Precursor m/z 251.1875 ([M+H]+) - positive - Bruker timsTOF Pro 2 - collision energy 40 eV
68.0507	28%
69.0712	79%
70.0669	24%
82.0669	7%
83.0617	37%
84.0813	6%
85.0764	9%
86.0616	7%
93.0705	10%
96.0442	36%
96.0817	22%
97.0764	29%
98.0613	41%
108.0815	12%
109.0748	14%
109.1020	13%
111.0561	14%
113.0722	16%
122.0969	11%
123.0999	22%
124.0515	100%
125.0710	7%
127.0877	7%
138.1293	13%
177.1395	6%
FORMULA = C13H22N4O
FRAGMENTS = 138.1293 C9H16N+; 124.0515 C5H6N3O+; 98.0613 C5H8NO+; 96.0817 C6H10N+; 96.0442 C5H6NO+; 70.0669 C4H8N+; 69.0712 C5H9+; 68.0507 C4H6N+
SMILES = Cc1c(C(=O)NCC2CCCC2(C)C)nnn1C
